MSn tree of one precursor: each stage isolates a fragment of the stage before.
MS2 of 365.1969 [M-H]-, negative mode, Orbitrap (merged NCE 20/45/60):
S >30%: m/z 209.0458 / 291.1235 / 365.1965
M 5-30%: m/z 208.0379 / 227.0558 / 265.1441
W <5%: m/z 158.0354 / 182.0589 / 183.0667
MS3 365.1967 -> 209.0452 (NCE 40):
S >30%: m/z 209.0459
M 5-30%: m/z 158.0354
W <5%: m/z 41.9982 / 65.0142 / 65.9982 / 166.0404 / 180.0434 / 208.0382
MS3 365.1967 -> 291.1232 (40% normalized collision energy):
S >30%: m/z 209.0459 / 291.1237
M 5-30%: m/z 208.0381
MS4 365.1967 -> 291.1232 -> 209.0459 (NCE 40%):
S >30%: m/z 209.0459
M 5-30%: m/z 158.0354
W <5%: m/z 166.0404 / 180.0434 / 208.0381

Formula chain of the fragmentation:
C21H25N4O2- -(C10H20O)-> C11H5N4O-
C21H25N4O2- -(C4H10O)-> C17H15N4O- -(C6H10)-> C11H5N4O-
FORMULA: C21H26N4O2
CLASS: Organoheterocyclic compounds > Diazanaphthalenes > Benzodiazines
SMILES: CCC(C)OC(=O)c1c(N)n(C2CCCCC2)c2nc3ccccc3nc12
